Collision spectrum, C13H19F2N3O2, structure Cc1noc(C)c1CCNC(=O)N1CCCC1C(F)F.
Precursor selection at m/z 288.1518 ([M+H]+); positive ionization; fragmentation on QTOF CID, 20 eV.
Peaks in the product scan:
dominant (above 30% of base peak):
148.058, 288.153
intermediate (5-30%):
122.078, 124.076
minor (below 5%):
167.082
